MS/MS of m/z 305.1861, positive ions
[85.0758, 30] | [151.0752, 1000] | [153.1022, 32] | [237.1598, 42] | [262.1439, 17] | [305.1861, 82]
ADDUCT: [M+H]+
FORMULA: C17H24N2O3
FRAGMENTS: 237.1598 C13H21N2O2+; 153.1022 C8H13N2O+; 151.0752 C9H11O2+
RDBE: 7
SMILES: COc1cc(CN2CCN(C(=O)C3CC3)CC2)cc(OC)c1
INSTRUMENT: Orbitrap ID-X
COLLISION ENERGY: NCE 30%
